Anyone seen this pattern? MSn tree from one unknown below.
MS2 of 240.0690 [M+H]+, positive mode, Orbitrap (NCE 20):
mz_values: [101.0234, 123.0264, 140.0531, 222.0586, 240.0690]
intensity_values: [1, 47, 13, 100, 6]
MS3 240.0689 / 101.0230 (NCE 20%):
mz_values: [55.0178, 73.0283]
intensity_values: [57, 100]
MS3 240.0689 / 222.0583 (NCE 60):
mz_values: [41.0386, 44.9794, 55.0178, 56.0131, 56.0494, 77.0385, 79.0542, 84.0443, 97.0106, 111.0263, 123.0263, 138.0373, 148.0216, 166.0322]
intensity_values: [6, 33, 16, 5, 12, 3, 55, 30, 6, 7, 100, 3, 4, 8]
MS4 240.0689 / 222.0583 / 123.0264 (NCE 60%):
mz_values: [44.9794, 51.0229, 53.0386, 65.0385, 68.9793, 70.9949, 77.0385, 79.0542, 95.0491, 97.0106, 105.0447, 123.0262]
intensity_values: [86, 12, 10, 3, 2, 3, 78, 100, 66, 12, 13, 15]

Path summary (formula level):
C11H14NO3S+, minus C7H9NS gives C4H5O3+
C11H14NO3S+, minus H2O gives C11H12NO2S+, minus C4H5NO2 gives C7H7S+
{"formula": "C11H13NO3S", "smiles": "O=C(O)CCC(=O)N1CCc2sccc2C1"}
